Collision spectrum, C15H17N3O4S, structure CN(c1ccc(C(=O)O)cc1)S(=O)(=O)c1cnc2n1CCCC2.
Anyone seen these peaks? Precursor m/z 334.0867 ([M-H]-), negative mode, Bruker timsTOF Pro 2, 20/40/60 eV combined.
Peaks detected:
104.051 3 C7H6N-
105.059 9 C7H7N-
106.067 15 C7H8N-
119.061 3 C7H7N2-
120.045 4 C7H6NO-
120.069 4
121.077 70 C7H9N2-
149.048 5 C8H7NO2-
150.056 5 C8H8NO2-
169.044 7 C7H9N2OS-
170.028 12 C7H8NO2S-
183.023 2 C7H7N2O2S-
184.031 31 C7H8N2O2S-
185.039 43 C7H9N2O2S-
201.034 2
226.135 3
290.098 21 C14H16N3O2S-
334.087 100 C15H16N3O4S-
CCS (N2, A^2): 174.7
